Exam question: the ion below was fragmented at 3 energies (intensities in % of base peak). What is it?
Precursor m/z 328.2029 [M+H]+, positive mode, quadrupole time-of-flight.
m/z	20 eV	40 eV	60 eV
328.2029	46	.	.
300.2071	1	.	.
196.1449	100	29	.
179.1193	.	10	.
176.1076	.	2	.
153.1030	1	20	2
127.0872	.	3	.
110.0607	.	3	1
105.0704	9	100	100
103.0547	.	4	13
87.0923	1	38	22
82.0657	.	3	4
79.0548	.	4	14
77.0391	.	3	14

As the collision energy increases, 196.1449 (C10H18N3O+) gives way to 105.0704 (C8H9+) as the dominant ion.
FRAGMENTS: 196.1449 C10H18N3O+, 179.1193 C10H15N2O+, 153.1030 C8H13N2O+, 105.0704 C8H9+, 103.0547 C8H7+, 87.0923 C4H11N2+, 79.0548 C6H7+, 77.0391 C6H5+
FORMULA: C19H25N3O2
SMILES: Cc1ccc(CC(=O)N2CCN(C(=O)CC(C)(C)C#N)CC2)cc1
